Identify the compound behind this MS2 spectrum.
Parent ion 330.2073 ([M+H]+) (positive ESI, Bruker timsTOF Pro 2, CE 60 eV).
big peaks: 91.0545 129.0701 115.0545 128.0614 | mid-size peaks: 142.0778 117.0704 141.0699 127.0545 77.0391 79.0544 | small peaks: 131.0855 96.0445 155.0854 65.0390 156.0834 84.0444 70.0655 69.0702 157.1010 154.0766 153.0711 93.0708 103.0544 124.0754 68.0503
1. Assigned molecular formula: C20H27NO3
2. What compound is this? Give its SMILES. c1cccc(C2CC3CN(C(=O)C(CC(=O)O)CC(C)C)CC32)c1
